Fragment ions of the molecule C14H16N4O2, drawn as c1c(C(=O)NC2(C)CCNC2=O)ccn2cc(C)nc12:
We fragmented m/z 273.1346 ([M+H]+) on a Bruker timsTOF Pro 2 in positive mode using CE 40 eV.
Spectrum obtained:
> 30 % | 147.0922	159.0559 [C9H7N2O+]	175.0865	188.1189 [C11H14N3+]	200.1190 [C12H14N3+]	216.1142 [C12H14N3O+]	228.1138 [C13H14N3O+]
5–30 % | 131.0602 [C8H7N2+]	132.0689 [C8H8N2+]	133.0766 [C8H9N2+]	171.0928	176.0850	183.0917	185.0943	201.0898	213.0901
≤ 5 % | 146.0841	158.0721 [C9H8N3+]	173.0954	184.0884 [C11H10N3+]
Collision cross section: 168.8
